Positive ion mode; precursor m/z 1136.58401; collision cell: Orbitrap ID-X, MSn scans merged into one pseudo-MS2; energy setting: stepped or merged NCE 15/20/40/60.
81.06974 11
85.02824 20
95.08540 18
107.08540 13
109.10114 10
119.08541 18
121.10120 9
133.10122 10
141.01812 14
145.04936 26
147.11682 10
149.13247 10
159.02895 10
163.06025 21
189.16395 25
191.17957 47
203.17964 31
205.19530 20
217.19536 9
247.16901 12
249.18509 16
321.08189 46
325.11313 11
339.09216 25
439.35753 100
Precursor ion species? [M+NH4]+. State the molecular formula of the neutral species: C54H86O24. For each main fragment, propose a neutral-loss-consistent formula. 163.06025 C6H11O5+; 145.04936 C6H9O4+; 141.01812 C6H5O4+; 85.02824 C4H5O2+; 81.06974 C6H9+. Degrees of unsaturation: 12. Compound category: Lipids and lipid-like molecules > Prenol lipids > Terpene glycosides. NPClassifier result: Terpenoids > Triterpenoids. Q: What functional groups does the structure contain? carboxylic acid, ester, alcohol, glycoside. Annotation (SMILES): CC1(C)CCC2(C(=O)OC3OC(CO)C(O)C(O)C3O)CCC3(C)C(=CCC4C5(C)CCC(OC6OC(C(=O)O)C(OC7OC(CO)C(O)C(O)C7O)C(O)C6OC6OC(CO)C(O)C(O)C6O)C(C)(C)C5CCC43C)C2C1. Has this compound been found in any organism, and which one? Polyscias fruticosa.
